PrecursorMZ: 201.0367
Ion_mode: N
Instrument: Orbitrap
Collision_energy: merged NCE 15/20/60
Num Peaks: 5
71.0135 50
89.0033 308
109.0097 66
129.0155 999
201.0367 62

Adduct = [M-H]-
Candidate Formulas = C6H13Cl2FN2 (0.0 ppm), C7H10F4S (+0.2 ppm), C9H8F2O3 (-0.9 ppm), C4H9ClF2N4O (+3.4 ppm), C12H7FO2 (+4.8 ppm); 6 CHNOPSFCl formulas within 5 ppm
Formula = C9H8F2O3
Fragments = 129.0155 C6H3F2O-, 109.0097 C6H2FO-, 89.0033 C6HO-, 71.0135 C3H3O2-
Smiles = CC(Oc1ccc(F)c(F)c1)C(=O)O
Name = 2-(3,4-difluorophenoxy)propanoic acid
